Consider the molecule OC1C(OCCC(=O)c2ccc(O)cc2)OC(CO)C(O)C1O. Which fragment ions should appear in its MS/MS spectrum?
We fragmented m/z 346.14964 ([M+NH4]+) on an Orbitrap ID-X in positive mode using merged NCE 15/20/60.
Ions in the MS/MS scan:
strong (>30%): 121.02824 [C7H5O2+] 167.07048 [C9H11O3+]
medium (5-30%): 73.02820 [C3H5O2+] 149.05972 [C9H9O2+]
weak (<5%): 85.02818 [C4H5O2+]
